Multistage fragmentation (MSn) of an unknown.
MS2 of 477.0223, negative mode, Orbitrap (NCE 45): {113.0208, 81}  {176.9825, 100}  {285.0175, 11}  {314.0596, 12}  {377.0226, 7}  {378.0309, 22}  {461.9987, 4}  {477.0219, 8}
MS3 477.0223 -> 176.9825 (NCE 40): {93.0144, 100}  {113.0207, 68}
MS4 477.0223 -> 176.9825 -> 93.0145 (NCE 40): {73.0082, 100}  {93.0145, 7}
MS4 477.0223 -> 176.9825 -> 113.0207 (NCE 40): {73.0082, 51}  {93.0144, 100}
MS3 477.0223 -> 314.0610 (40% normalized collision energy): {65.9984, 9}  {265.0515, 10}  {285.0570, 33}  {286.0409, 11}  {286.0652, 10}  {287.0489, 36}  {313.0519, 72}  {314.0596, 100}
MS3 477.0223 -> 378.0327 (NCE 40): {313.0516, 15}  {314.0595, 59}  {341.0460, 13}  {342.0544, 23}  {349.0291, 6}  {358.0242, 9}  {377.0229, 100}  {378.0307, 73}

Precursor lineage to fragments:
C20H12ClF2N4O4S- -(C14H9ClN4O2)-> C6H3F2O2S- -(FHO2S)-> C6H2F-
C20H12ClF2N4O4S- -(C14H9ClN4O2)-> C6H3F2O2S- -(O2S)-> C6H3F2-
Ion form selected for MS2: [M-H]-. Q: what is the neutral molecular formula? C20H13ClF2N4O4S. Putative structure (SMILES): c1(OC)ncc(-c2ccc3ncc(Cl)c(=O)n3c2)cc1NS(=O)(=O)c1ccc(F)cc1F. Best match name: PI3K/mTOR Inhibitor-2.
